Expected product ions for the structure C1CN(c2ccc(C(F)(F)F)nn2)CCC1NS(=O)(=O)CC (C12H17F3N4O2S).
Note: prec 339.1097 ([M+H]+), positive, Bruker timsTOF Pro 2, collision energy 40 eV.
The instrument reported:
strong (>30%): 176.0438 [C6H5F3N3+]
medium (5-30%): 202.0593 [C8H7F3N3+] 230.0901 [C10H11F3N3+]
weak (<5%): 161.0481 149.0325 [C5H4F3N2+] 188.0439 [C7H5F3N3+] 164.0422 [C5H5F3N3+] 133.0519 128.0308
Ion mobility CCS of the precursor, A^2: 167.5
